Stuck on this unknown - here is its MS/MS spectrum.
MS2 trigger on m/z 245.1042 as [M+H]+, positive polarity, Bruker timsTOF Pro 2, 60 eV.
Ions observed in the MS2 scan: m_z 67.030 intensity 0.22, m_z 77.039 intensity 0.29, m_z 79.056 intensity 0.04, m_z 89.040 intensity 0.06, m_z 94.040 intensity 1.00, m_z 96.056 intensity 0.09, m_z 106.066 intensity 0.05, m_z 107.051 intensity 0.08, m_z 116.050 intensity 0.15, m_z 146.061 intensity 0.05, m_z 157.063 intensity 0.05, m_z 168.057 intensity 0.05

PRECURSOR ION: C12H13N4O2+
FRAGMENTS: 168.057 C10H6N3+; 116.050 C8H6N+; 107.051 C7H7O+; 106.066 C7H8N+; 96.056 C4H6N3+; 94.040 C4H4N3+; 89.040 C7H5+; 77.039 C6H5+
DIAGNOSTIC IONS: 77.039 = phenyl
FORMULA: C12H12N4O2
RDBE: 9
GROUPS: amide, phenol, aniline nitrogen, benzene ring
SMILES: Cc1cccc(NC(=O)c2nccnc2N)c1O
